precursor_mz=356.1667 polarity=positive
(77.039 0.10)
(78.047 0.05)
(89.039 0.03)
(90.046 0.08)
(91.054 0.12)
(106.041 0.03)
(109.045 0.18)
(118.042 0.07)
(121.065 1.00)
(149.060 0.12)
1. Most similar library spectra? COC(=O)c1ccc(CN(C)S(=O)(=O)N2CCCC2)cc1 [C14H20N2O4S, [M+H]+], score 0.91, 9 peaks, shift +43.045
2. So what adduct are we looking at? [M+H]+
3. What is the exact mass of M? 355.1584
4. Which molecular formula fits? C21H22FNO3
5. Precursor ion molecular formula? C21H23FNO3+
6. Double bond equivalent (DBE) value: 11
7. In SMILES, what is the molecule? COC(=O)c1ccc(CNC(=O)C2(c3cccc(F)c3)CCCC2)cc1
8. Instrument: Bruker timsTOF Pro 2
9. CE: 60 eV
10. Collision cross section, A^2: 189.8
